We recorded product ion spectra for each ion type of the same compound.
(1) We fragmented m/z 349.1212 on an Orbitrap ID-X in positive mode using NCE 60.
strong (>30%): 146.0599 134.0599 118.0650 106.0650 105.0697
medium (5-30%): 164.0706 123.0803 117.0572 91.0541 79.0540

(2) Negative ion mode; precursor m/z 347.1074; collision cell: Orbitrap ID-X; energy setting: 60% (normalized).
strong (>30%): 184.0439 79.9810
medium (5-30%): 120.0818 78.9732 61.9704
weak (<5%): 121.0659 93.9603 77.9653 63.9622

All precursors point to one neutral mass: 348.1139 from 349.1212 as [M+H]+, 348.1147 from 347.1074 as [M-H]-.
Question: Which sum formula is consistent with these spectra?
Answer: C17H20N2O4S
Question: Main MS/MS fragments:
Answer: from the [M+H]+ precursor, 146.0599 C9H8NO+, 134.0599 C8H8NO+, 118.0650 C8H8N+, 106.0650 C7H8N+, 105.0697 C8H9+
Question: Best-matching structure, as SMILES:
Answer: C(NS(=O)(=O)c1cc(C)ccc1C)C(Cc1ccccn1)C(=O)O
